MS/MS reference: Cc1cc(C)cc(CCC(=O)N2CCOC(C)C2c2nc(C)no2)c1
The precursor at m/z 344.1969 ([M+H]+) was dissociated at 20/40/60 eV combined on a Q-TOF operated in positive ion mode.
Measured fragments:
[344.198,6] C19H26N3O3+
[260.166,5] C16H22NO2+
[184.109,55] C8H14N3O2+
[161.097,25] C11H13O+
[133.102,77] C10H13+
[131.087,7] C10H11+
[119.087,87] C9H11+
[117.071,5] C9H9+
[105.071,10] C8H9+
[100.077,100] C5H10NO+
[91.055,11] C7H7+
[82.066,5] C5H8N+
Ion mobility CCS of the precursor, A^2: 174.2
